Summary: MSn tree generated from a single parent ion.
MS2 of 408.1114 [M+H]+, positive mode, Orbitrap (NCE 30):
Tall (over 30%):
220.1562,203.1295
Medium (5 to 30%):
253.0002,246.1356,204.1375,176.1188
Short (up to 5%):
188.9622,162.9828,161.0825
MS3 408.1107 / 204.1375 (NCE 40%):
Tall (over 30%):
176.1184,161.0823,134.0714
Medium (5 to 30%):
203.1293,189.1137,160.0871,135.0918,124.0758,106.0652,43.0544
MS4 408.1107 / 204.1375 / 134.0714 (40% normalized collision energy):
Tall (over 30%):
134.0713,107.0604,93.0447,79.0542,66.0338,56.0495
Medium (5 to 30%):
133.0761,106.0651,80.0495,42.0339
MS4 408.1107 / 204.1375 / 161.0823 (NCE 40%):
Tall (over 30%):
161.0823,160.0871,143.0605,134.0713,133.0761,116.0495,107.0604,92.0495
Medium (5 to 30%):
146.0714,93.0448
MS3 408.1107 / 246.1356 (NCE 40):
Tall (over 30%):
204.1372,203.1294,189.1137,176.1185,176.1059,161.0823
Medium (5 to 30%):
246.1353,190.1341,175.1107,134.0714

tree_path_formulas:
C17H20Cl2N7O+, minus C5H4Cl2N2 gives C12H16N5O+
1. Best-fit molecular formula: C17H19Cl2N7O
2. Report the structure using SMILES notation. Cc1nn(C)c2nc(NNC(=O)Nc3cc(Cl)nc(Cl)c3)cc(C(C)C)c12
